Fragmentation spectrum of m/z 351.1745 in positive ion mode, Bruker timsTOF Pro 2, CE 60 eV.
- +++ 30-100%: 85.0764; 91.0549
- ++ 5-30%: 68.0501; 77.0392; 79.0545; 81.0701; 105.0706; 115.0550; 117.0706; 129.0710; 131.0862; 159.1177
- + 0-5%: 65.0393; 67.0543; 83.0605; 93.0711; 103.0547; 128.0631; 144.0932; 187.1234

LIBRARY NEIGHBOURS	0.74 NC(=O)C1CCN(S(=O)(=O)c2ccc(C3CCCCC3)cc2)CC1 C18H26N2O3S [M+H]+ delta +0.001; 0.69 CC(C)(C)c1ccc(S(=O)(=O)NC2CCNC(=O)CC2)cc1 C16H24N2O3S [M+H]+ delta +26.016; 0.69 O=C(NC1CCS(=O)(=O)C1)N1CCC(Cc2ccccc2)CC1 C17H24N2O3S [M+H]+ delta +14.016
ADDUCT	[M+H]+
FORMULA	C18H26N2O3S
PRECURSOR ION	C18H27N2O3S+
FRAGMENTS	159.1177 C12H15+; 131.0862 C10H11+; 117.0706 C9H9+; 115.0550 C9H7+; 105.0706 C8H9+; 91.0549 C7H7+; 85.0764 C4H9N2+; 68.0501 C4H6N+
SMILES	CC(=O)N1CCN(S(=O)(=O)c2ccc(C3CCCCC3)cc2)CC1
NAME	1-[4-(4-cyclohexylbenzenesulfonyl)piperazin-1-yl]ethan-1-one
